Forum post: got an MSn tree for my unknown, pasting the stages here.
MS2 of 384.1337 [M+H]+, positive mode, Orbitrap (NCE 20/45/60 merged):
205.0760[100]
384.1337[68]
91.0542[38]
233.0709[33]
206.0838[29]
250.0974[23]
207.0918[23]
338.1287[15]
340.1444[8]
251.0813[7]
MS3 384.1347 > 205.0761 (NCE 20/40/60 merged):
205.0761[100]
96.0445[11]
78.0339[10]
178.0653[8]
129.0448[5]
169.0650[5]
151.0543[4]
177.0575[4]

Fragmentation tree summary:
C23H18N3O3+ -(C9H9NO3)-> C14H9N2+
{"formula": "C23H17N3O3", "smiles": "O=C(NC(C(=O)O)c1ccccc1)c1cc(-c2ccccn2)nc2ccccc12"}
